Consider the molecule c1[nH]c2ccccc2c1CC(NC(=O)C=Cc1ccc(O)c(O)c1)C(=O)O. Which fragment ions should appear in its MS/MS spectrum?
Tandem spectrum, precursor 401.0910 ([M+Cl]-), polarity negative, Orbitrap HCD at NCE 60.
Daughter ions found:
big peaks [over 30%]:
142.0654 [C10H8N-], 135.0444 [C8H7O2-]
mid-size peaks [5 to 30%]:
186.0551 [C11H8NO2-], 161.0235 [C9H5O3-], 133.0287 [C8H5O2-], 100.0033 [C3H2NO3-]
small peaks [up to 5%]:
203.0819 [C11H11N2O2-], 72.0085 [C2H2NO2-]
